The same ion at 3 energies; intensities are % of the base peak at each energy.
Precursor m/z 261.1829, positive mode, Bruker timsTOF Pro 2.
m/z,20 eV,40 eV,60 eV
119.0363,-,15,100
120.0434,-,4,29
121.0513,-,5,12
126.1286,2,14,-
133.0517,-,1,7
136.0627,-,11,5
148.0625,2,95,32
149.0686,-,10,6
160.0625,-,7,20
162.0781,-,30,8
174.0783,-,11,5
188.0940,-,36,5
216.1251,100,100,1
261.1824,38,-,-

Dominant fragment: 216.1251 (C11H14N5+) at low energy, 119.0363 (C5H3N4+) at high energy.
adduct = [M+H]+
formula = C13H20N6
smiles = CN(C)CC1CCN(c2ncnc3[nH]ncc23)CC1
name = dimethyl[(1-{1H-pyrazolo[3,4-d]pyrimidin-4-yl}piperidin-4-yl)methyl]amine
